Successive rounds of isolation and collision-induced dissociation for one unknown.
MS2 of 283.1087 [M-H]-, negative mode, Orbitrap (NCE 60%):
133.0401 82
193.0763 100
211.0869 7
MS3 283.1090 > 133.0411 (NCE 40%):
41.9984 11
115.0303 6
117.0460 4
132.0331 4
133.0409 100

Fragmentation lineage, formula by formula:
C16H15N2O3- -(C9H10O2)-> C7H5N2O-
1. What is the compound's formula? C16H16N2O3
2. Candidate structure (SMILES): N(C(=O)COC)c1ccccc1NC(=O)c1ccccc1
